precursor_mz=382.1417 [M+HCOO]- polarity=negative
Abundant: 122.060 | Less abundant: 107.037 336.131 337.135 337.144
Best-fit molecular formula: C19H19N3O3. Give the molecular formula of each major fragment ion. 337.144 C19H19N3O3-; 122.060 C7H8NO-; 107.037 C6H5NO-. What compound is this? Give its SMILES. COc1ccc(NC(=O)NCCc2coc(-c3ccccc3)n2)cc1. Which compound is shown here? 1-(4-methoxyphenyl)-3-[2-(2-phenyl-1,3-oxazol-4-yl)ethyl]urea. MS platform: Bruker timsTOF Pro 2. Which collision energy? 20 eV. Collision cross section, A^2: 201.5.
